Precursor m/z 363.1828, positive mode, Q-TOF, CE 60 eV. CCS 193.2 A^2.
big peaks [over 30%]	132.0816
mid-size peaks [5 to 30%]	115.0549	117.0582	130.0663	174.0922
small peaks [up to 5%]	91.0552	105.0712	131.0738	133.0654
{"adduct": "[M+H]+", "precursor_ion": "C21H23N4O2+", "diagnostic_ions": "91.0552 = benzyl/tropylium", "formula": "C21H22N4O2", "rdbe": "13", "groups": "amide; tertiary amine; benzene ring", "smiles": "CC(=O)Nc1cccc2c1CCN(Cc1noc(-c3ccccc3C)n1)C2"}
